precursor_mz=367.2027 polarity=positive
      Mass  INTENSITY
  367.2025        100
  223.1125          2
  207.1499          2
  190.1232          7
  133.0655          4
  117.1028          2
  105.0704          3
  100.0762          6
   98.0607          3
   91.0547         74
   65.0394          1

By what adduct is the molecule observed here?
[M+H]+
Give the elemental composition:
C22H26N2O3
Fingerprint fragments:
100.0762 = methylene-morpholinium; 91.0547 = benzyl/tropylium
Double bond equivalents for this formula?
11
Which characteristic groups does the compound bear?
amide; tertiary amine; benzene ring; morpholine
Give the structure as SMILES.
O=C(NCC1CN(Cc2ccccc2)CCO1)C1COc2ccccc2C1
Instrument:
Bruker timsTOF Pro 2
Which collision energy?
20/40/60 eV combined
Collision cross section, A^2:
183.1
